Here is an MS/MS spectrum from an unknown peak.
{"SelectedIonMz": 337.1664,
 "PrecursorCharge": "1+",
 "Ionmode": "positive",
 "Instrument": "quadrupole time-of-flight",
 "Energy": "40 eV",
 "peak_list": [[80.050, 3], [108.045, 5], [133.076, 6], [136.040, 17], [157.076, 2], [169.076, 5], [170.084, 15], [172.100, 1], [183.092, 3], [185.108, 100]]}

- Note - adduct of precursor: [M+H]+
- Exact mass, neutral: 336.1586
- PRECURSOR_FORMULA: C19H21N4O2+
- Which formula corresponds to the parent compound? C19H20N4O2
- Detected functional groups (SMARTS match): amide, benzene ring, pyridine, pyrrolidine, imidazole
- Output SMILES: Cn1ccc(C(=O)N2CCCC2c2nc3ccccc3n2C)cc1=O
